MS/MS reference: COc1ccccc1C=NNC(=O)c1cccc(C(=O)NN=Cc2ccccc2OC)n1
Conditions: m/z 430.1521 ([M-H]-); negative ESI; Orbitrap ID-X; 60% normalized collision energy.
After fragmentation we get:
abundant, over 30%	117.0452
less abundant, 5 to 30%	118.0292, 41.9980, 195.0555
low abundance, up to 5%	143.0246, 121.0401, 222.0663, 135.0557, 194.0713, 103.0295, 133.0294
